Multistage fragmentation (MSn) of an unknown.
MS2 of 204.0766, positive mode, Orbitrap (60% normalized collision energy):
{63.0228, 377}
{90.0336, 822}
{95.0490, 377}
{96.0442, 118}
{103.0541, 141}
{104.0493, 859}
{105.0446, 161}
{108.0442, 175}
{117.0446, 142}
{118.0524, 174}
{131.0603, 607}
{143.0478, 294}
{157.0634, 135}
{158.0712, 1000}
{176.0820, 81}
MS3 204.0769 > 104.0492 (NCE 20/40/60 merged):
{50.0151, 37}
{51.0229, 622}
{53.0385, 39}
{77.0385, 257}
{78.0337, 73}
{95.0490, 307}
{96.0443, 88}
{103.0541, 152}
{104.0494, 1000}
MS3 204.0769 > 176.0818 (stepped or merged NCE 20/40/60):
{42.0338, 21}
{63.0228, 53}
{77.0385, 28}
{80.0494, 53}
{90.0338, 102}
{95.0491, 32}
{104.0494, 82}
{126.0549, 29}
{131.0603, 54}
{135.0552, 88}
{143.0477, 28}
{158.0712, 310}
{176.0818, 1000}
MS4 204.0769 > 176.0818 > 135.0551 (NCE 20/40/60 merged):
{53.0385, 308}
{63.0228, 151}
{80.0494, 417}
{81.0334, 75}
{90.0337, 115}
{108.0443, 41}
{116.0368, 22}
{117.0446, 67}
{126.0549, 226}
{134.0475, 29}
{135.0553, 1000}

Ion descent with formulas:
C10H10N3O2+ -(CO)-> C9H10N3O+ -(C2H3N)-> C7H7N2O+
ADDUCT: [M+H]+
FORMULA: C10H9N3O2
SMILES: Cn1cc(-c2ccc(C(=O)O)nc2)cn1
